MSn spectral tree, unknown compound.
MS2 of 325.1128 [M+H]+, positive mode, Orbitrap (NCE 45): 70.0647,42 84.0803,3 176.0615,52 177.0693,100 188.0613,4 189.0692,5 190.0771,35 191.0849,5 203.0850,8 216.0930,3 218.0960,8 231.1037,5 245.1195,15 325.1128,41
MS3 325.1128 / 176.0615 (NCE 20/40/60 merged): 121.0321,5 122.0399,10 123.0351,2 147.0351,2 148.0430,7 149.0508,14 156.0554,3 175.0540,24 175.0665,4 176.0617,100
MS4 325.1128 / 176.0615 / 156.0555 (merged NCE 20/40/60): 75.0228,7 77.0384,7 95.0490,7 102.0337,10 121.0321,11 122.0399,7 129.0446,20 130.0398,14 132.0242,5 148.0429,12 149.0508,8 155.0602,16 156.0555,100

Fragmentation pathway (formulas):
C14H18FN4O2S+, minus C5H11NO2S gives C9H7FN3+, minus FH gives C9H6N3+
1. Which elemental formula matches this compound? C14H17FN4O2S
2. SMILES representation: CN(C1CCN(c2ncnc3ccc(F)cc23)C1)S(C)(=O)=O
